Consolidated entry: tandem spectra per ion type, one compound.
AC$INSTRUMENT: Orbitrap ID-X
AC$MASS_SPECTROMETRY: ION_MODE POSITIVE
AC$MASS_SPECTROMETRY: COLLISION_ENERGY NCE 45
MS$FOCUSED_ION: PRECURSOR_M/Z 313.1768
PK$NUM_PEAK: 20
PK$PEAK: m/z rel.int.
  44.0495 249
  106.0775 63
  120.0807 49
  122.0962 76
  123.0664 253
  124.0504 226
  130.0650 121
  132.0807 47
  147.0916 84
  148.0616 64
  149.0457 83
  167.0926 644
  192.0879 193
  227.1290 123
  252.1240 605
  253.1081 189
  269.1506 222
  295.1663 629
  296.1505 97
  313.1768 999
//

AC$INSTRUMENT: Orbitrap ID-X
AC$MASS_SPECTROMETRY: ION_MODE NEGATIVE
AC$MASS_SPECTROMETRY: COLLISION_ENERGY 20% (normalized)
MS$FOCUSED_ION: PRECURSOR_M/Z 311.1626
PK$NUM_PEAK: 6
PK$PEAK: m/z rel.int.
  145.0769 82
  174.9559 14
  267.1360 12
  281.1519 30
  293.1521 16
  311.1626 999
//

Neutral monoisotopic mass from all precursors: 312.1695 from 313.1768 as [M+H]+, 312.1699 from 311.1626 as [M-H]-.
Predicted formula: C16H20N6O
Please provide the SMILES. Cc1cc(C)cc(Nc2nc(NCCO)c3cnn(C)c3n2)c1
